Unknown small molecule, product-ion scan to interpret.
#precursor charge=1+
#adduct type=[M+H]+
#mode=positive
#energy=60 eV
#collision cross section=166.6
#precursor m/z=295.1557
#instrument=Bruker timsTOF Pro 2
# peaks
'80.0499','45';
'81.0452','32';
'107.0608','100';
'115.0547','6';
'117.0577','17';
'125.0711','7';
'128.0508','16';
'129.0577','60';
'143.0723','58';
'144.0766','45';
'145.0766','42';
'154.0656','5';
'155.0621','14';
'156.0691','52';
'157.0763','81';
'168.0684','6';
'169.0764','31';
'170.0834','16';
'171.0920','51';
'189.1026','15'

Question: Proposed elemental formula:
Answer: C17H18N4O
Question: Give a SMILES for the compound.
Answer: C1C(Cn2cccn2)OCCN1c1ccnc2ccccc12
